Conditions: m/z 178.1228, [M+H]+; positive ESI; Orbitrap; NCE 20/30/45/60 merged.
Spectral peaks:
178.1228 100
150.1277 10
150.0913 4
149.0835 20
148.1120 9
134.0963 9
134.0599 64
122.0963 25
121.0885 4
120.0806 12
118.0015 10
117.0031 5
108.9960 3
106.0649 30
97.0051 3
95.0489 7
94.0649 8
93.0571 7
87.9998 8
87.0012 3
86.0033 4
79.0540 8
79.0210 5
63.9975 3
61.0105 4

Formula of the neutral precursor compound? C11H15NO
Deduced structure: c1cc(C=O)ccc1N(CC)CC
Molecule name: 4-(Diethylamino)benzaldehyde
